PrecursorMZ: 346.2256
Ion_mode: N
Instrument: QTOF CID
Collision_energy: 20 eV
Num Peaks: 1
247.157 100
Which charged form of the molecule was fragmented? [M-H]-. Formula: C18H29N5O2. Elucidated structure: Cc1c(C2CC2)n[nH]c1NC(=O)C1CCCN(C(=O)NCC(C)C)C1.
